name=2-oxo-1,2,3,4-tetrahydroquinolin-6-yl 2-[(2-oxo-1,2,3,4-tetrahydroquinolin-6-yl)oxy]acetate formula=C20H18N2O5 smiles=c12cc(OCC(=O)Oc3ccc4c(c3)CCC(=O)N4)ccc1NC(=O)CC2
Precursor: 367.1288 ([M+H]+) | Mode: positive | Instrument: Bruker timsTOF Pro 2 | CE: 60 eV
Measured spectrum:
106.066 : 0.23 [C7H8N+]
118.066 : 0.15 [C8H8N+]
122.061 : 0.19 [C7H8NO+]
134.061 : 1.00 [C8H8NO+]
135.068 : 0.72 [C8H9NO+]
146.060 : 0.15 [C9H8NO+]
163.063 : 0.75 [C9H9NO2+]
176.071 : 0.24 [C10H10NO2+]
